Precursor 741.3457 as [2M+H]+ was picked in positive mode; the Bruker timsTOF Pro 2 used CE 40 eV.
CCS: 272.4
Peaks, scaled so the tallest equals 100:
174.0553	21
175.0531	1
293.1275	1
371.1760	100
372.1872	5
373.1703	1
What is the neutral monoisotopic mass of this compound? 370.1681
What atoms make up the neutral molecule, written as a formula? C24H22N2O2
What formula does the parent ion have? C48H45N4O4+
Assign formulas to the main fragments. 371.1760 C24H23N2O2+; 174.0553 C10H8NO2+
Write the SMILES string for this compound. O=C1CCc2cc(C(=O)NCC(c3ccccc3)c3ccccc3)ccc2N1
